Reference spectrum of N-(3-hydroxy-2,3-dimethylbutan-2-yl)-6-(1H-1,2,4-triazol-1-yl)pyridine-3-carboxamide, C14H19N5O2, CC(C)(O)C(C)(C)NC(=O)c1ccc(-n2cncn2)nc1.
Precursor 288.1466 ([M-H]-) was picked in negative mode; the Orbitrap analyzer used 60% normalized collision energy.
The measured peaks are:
41.998 4% [CNO-], 68.025 100% [C2H2N3-], 118.041 10%, 145.051 7% [C7H5N4-]
